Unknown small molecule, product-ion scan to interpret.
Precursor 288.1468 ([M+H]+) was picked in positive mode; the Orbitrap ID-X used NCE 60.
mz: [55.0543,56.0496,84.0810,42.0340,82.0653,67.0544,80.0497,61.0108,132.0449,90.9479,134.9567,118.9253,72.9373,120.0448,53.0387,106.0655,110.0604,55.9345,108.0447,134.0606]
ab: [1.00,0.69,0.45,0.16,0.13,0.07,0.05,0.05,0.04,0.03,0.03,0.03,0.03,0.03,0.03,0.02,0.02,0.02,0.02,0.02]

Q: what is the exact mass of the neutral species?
287.1382
Fragment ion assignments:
84.0810 C5H10N+; 56.0496 C3H6N+; 55.0543 C4H7+
Which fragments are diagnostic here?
84.0810 = tetrahydropyridinium (piperidine type)
Q: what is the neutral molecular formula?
C14H17N5O2
Substructures:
amide; phenol; secondary amine; benzene ring; piperidine
Elucidated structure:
O=C(Nc1ccccc1O)c1cn(C2CCNCC2)nn1
